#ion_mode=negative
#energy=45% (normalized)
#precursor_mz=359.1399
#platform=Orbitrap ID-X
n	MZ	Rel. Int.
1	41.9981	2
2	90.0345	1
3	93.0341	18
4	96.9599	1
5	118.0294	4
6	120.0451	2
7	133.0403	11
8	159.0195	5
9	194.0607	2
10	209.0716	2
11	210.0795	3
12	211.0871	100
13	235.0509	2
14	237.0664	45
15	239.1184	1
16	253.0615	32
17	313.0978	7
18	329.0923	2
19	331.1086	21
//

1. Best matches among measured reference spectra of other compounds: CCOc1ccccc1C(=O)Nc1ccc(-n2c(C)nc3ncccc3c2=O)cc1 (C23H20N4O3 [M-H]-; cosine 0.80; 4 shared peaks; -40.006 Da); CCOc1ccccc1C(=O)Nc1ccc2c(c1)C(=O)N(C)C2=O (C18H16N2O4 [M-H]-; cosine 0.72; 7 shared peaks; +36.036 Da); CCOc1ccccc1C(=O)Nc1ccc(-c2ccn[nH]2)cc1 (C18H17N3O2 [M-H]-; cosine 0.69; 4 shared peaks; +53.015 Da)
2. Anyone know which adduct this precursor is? [M-H]-
3. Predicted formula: C22H20N2O3
4. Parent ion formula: C22H19N2O3-
5. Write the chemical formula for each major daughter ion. 253.0615 C14H9N2O3-, 237.0664 C14H9N2O2-, 211.0871 C13H11N2O-
6. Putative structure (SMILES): CCOc1ccccc1C(=O)Nc1cccc(NC(=O)c2ccccc2)c1
